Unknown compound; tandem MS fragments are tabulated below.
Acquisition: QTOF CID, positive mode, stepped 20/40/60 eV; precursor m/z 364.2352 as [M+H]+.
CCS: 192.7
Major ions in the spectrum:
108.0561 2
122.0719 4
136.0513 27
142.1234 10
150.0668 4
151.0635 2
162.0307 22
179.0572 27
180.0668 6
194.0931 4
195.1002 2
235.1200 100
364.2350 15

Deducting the [M+H]+ adduct from the precursor gives 364.2352 - 1.0073 = 363.2279 Da.
Candidate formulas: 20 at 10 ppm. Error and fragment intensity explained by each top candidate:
C15H30FN5O4 -0.7 ppm, 98%
C18H29N5O3 +2.4 ppm, 100%
C13H30ClN9O +4.8 ppm, 82%
Most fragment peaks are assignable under C18H29N5O3, so it is kept (+2.4 ppm, RDBE 7).
Fragment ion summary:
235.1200 C11H15N4O2+, loss of C7H15NO
179.0572 C7H7N4O2+, loss of C11H23NO
162.0307 C7H4N3O2+, loss of C11H26N2O
142.1234 C8H16NO+, loss of C10H14N4O2
Fragment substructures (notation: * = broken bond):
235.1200 *Cc1nc2c(c(=O)[nH]c(=O)n2CCCC)n1C
142.1234 *CN1CCOC(C(C)C)C1
We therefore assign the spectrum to CCCCn1c(=O)[nH]c(=O)c2c1nc(CN1CCOC(C(C)C)C1)n2C, a compound of formula C18H29N5O3.
